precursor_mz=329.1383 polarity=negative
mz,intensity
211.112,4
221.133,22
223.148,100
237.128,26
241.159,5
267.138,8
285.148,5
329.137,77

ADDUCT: [M-H]-
NEUTRAL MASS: 330.1467
FORMULA: C19H22O5
CLASS: Diterpenoids
SMILES: C=C1CC23CC1CCC2C12C=CC(O)C(C)(C(=O)O1)C2C3C(=O)O
NAME: Gibberellin A7
INSTRUMENT: Orbitrap ID-X
COLLISION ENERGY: 20% (normalized)
